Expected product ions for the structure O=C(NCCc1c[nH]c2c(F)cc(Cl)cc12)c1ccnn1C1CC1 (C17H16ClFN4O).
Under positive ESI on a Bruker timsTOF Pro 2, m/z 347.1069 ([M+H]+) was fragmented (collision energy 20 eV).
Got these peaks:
95.025|0.07,112.051|0.04,135.056|0.18,152.083|0.06,195.025|0.06,196.033|0.19,200.087|0.03,201.095|0.11,236.064|0.36,347.107|1.00
CCS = 174.0
